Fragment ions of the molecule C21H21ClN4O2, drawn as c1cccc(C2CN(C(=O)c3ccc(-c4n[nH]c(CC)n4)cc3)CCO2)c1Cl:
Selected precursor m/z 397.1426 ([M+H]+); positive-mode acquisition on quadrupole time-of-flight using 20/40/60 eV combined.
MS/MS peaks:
90.034:4 117.045:7 144.063:3 157.064:2 172.087:51 200.082:100 310.111:6 397.144:48
